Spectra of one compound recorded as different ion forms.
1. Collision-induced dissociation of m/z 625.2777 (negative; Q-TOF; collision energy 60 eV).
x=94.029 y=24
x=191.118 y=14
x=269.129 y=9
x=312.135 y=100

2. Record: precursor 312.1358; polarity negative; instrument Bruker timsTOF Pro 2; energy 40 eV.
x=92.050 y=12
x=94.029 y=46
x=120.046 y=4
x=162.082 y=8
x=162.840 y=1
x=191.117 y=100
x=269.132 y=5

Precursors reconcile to 313.1425 from 625.2777 as [2M-H]-, 313.1431 from 312.1358 as [M-H]-.
Which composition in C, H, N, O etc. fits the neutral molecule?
C17H19N3O3
For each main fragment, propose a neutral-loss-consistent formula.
from the [M-H]- precursor, 162.082 C9H10N2O-; 120.046 C7H6NO-; 94.029 C5H4NO-; 92.050 C6H6N-
Structural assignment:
[nH]1cc(C(=O)Nc2ccc(C(=O)N(CC)CC)cc2)ccc1=O
